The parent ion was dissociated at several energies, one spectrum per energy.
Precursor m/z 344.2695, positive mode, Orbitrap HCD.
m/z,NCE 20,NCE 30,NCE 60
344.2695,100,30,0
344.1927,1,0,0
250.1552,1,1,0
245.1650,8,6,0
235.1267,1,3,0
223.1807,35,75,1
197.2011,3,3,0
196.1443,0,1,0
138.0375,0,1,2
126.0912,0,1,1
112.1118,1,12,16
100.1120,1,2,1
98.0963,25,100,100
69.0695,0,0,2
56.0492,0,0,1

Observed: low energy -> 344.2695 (C21H34N3O+) base peak; high energy -> 98.0963 (C6H12N+) base peak.
Q: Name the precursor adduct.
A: [M+H]+
Q: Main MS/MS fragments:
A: 223.1807 C13H23N2O+, 112.1118 C7H14N+, 98.0963 C6H12N+
Q: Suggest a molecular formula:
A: C21H33N3O
Q: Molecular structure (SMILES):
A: Cc1cccc(NC(=O)N2CCC(CN3CCCC(C)C3)CC2)c1C
